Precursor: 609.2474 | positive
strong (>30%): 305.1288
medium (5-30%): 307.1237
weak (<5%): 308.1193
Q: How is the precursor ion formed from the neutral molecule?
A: [2M+H]+
Q: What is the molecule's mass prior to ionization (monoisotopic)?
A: 304.1203
Q: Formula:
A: C14H17ClN6
Q: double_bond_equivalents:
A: 9
Q: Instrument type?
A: Bruker timsTOF Pro 2
Q: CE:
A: 20 eV
Q: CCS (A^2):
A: 232.7
